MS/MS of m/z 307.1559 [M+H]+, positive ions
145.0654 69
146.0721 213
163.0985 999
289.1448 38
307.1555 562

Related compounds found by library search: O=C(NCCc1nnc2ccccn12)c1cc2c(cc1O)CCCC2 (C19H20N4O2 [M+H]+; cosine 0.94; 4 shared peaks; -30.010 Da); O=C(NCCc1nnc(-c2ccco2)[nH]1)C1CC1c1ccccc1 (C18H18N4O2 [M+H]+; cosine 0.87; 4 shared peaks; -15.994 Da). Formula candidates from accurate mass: C18H18N4O (+1.8 ppm), C12H20F2N4O3 (-5.6 ppm), C15H24F2O2S (+6.9 ppm), C13H24FN2O3P (-7.3 ppm); 28 CHNOPSFCl formulas within 10 ppm. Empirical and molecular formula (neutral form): C18H18N4O. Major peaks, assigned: 289.1448 C18H17N4+; 163.0985 C8H11N4+; 146.0721 C8H8N3+; 145.0654 C10H9O+. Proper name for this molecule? 2-phenyl-N-(2-{[1,2,4]triazolo[4,3-a]pyridin-3-yl}ethyl)cyclopropane-1-carboxamide. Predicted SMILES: O=C(NCCc1nnc2ccccn12)C1CC1c1ccccc1. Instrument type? Bruker timsTOF Pro 2. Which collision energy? 20 eV. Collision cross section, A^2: 174.7.
